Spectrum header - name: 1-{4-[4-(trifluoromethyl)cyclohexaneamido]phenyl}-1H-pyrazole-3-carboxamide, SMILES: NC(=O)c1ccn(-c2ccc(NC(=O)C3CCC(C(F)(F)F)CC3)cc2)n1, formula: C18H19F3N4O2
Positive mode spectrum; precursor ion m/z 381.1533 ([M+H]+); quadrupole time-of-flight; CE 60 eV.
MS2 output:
91.055 211
104.050 86
109.045 465
111.061 999 C7H8F+
131.066 990 C7H9F2+
141.045 285 C9H5N2+
157.064 286 C11H9O+
158.072 233 C9H8N3+
Collision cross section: 202.3
